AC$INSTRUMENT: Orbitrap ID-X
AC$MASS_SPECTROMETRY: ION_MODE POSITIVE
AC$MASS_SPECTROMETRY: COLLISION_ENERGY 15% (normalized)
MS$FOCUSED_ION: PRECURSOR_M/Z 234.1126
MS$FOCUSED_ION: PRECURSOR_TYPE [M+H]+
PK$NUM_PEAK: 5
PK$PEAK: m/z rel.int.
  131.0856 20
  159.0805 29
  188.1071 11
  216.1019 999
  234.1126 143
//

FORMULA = C13H15NO3
RDBE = 7
SMILES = CN1CCC(Cc2ccccc2)(C(=O)O)C1=O
